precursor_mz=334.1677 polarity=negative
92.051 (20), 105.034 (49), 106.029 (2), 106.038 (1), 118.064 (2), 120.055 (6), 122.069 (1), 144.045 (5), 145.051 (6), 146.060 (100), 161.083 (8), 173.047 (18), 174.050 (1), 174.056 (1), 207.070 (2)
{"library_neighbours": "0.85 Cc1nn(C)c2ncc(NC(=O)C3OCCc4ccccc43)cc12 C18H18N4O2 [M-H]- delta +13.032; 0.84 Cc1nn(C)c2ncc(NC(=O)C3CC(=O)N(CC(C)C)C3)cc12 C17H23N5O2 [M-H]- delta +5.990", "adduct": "[M-H]-", "formula": "C19H21N5O", "fragments": "146.060 C9H8NO-; 145.051 C7H5N4-; 144.045 C9H6NO-; 92.051 C6H6N-", "groups": "amide, aniline nitrogen, benzene ring, pyridine, pyrrolidine, pyrazole", "smiles": "c1nc2c(cc1NC(=O)C1CCCN1c1ccccc1)c(C)nn2C", "instrument": "Bruker timsTOF Pro 2", "collision_energy": "60 eV", "ccs": "189.1"}
